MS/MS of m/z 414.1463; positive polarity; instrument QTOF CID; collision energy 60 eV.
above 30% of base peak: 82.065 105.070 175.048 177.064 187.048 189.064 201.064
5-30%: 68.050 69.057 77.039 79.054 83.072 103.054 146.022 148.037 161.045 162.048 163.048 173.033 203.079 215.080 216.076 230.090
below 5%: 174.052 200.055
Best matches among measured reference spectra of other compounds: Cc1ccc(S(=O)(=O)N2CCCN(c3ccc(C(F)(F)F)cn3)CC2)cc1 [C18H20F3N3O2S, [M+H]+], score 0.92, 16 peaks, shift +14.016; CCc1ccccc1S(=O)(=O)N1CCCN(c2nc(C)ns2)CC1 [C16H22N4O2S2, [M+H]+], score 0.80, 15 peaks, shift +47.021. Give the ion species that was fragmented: [M+H]+. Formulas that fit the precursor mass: C14H25F6N3S2 (-0.9 ppm), C19H22F3N3O2S (+1.3 ppm), C24H25ClFNS (+2.4 ppm), C16H26ClF6NS (+2.8 ppm), C23H25Cl2N3 (-8.5 ppm); 166 CHNOPSFCl formulas within 10 ppm. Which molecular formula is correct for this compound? C19H22F3N3O2S. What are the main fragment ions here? 189.064 C8H8F3N2+, 105.070 C8H9+, 82.065 C5H8N+. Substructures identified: sulfonamide, benzene ring, pyridine, trifluoromethyl. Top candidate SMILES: Cc1ccc(S(=O)(=O)N2CCCN(c3ccc(C(F)(F)F)cn3)CC2)cc1C. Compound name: 1-(3,4-dimethylbenzenesulfonyl)-4-[5-(trifluoromethyl)pyridin-2-yl]-1,4-diazepane.
